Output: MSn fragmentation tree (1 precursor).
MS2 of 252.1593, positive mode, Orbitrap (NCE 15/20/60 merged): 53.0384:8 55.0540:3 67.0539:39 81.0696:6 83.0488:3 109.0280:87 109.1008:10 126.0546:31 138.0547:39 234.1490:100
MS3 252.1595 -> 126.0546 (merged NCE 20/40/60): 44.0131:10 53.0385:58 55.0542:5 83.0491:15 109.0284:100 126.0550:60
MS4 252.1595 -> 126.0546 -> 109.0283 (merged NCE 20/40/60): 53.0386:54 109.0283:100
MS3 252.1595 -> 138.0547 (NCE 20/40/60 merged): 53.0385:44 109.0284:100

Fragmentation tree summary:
C14H22NO3+ -(C8H14O)-> C6H8NO2+ -(H3N)-> C6H5O2+
C14H22NO3+ -(C7H14O)-> C7H8NO2+
{"adduct": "[M+H]+", "formula": "C14H21NO3", "smiles": "Cc1ccc(C(=O)NCC2(O)CCCCCC2)o1"}
